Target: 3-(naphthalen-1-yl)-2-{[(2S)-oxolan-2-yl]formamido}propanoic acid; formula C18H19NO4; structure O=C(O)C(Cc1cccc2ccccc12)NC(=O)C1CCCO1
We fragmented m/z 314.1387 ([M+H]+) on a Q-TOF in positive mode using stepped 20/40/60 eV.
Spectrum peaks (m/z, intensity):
       MZ abundance annotation
 153.0704       100    C12H9+
  71.0492        36    C4H7O+
 116.0711        33 C5H10NO2+
 216.1026        31 C13H14NO2+
 170.0969        22  C12H12N+
 152.0623        10    C12H8+
 129.0705         9    C10H9+
 199.0760         9 C13H11O2+
 157.0657         7
 314.1393         6 C18H20NO4+
 268.1336         6 C17H18NO2+
 181.0648         6   C13H9O+
 198.0918         5 C13H12NO+
 128.0626         3    C10H8+
 143.0856         2   C11H11+
Ion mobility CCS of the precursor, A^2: 166.8
